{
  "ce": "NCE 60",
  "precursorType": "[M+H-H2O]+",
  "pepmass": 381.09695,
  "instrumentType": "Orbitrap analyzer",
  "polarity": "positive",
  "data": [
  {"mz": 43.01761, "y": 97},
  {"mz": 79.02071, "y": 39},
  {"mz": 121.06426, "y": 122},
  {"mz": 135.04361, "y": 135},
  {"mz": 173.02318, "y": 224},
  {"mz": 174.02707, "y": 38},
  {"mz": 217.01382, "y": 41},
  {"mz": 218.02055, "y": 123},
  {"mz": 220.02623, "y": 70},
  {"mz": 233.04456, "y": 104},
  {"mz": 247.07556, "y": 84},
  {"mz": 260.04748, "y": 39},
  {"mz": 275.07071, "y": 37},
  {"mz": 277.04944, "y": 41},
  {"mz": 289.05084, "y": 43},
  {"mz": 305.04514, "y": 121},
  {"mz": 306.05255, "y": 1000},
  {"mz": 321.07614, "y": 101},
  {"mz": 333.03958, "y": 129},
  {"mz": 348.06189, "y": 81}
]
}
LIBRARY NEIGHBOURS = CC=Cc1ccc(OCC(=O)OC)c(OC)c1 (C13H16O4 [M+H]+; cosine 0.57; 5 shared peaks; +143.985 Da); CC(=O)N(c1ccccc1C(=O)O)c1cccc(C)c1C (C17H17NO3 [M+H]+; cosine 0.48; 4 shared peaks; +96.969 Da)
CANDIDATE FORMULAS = C21H18O8 (+0.2 ppm), C21H17F2N2O2P (+1.7 ppm), C13H24FN4O3PS2 (-2.3 ppm), C14H21ClF2N4O3S (+2.9 ppm); 104 CHNOPSFCl formulas within 5 ppm
FORMULA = C21H18O8
GROUPS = ketone; phenol; alcohol; methoxy; benzene ring
SMILES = COc1cccc2c1C(=O)c1c(O)c3c(c(O)c1C2=O)CC(O)(C(C)=O)CC3O
NAME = Daunomycinone
